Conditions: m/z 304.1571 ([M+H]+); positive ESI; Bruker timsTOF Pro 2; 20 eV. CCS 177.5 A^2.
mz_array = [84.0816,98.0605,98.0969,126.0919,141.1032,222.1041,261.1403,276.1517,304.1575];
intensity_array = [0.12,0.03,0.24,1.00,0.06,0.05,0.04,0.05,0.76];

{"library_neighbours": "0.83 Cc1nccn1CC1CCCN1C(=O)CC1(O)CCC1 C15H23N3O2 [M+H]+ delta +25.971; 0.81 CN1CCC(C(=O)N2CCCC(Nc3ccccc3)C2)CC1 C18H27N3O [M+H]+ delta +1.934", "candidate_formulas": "C7H20ClF2N9 (0.0 ppm), C15H18FN5O (+0.9 ppm), C9H20F3N5O3 (-6.6 ppm), C16H27Cl2N (-7.4 ppm), C15H23F2NOS (+9.8 ppm); 23 CHNOPSFCl formulas within 10 ppm", "formula": "C15H18FN5O", "rdbe": "9", "smiles": "Cc1cc(-c2nnn(CC(=O)N(C)CC3CC3)n2)ccc1F"}
